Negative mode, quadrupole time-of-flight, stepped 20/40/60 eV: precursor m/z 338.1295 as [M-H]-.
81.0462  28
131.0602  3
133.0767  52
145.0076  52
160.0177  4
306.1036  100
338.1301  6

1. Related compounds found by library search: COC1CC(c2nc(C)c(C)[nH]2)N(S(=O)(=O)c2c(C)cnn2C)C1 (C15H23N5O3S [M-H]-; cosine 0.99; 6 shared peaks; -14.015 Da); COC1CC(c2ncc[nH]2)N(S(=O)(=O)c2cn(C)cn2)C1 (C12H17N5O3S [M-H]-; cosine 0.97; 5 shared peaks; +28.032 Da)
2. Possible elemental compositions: C14H21N5O3S (+0.8 ppm), C13H25NO7S (+4.7 ppm), C14H18FN5O4 (+7.4 ppm), C17H23FNO3P (-9.4 ppm); 51 CHNOPSFCl formulas within 10 ppm
3. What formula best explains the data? C14H21N5O3S
4. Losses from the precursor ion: CH4O (methanol) to 306.1036
5. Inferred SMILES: COC1CC(c2nc(C)c(C)[nH]2)N(S(=O)(=O)c2cn(C)cn2)C1
